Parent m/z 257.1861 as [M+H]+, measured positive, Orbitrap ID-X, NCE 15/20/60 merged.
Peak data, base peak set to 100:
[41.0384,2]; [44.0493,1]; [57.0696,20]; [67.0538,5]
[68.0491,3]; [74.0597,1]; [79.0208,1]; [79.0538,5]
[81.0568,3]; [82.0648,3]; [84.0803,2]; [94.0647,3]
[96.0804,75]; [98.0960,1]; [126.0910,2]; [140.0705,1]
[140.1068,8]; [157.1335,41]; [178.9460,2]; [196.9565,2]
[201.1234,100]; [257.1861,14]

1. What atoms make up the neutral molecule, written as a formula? C13H24N2O3
2. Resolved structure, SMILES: CC(C)(C)OC(=O)N1CCC2(CC1)CNCCO2
